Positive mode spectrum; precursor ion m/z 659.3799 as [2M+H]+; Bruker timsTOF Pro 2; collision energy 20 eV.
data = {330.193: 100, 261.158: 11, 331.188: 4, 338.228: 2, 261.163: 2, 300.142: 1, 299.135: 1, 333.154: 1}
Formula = C17H23N5O2
